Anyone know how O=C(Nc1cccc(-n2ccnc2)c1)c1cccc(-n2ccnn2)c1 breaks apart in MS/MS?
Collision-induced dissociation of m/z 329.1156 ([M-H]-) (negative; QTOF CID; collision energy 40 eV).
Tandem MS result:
No.|MZ|Abund|label
1|107.0614|7|
2|116.0507|72|
3|131.0613|3|
4|133.0409|35|
5|157.0412|15|C9H5N2O-
6|158.0726|46|C9H8N3-
7|159.0568|3|
8|184.0518|100|C10H6N3O-
9|258.0678|3|
10|258.1029|4|
11|260.0833|7|C16H10N3O-
12|261.0907|27|
13|299.0940|3|
14|301.1099|20|
CCS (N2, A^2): 184.1
